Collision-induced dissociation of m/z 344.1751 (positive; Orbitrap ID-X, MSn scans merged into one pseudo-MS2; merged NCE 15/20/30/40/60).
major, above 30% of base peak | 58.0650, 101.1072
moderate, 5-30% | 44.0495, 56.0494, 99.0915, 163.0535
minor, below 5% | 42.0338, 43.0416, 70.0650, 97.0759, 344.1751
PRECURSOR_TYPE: [M+H]+. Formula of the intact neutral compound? C14H25N5O3S. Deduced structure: c1ccnn1CC1CC(O)C(NS(=O)(=O)N2CCN(C)CC2)C1.
